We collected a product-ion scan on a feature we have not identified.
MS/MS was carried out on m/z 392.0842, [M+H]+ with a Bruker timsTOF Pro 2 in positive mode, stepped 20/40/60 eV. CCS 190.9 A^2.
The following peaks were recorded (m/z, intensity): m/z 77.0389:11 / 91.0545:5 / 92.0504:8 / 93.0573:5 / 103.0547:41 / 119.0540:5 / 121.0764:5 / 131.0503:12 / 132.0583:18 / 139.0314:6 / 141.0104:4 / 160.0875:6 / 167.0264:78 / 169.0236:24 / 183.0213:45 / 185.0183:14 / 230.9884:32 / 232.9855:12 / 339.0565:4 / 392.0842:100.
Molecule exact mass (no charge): 391.0757. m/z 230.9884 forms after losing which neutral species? C9H11N3. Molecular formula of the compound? C18H18ClN3O3S. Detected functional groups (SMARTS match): nitrile, sulfonamide, benzene ring, pyridine, aryl chloride. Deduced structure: CC1Cc2cc(S(=O)(=O)N(CCC#N)Cc3ccccn3)cc(Cl)c2O1.
